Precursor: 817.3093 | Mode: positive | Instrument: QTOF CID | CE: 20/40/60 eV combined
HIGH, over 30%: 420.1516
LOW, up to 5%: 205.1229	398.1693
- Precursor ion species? [2M+Na]+
- what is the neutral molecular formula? C19H22F3N3O3
- Give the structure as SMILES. COc1ccc(CNC(=O)c2cnn(CC(F)(F)F)c2)cc1OC1CCCC1
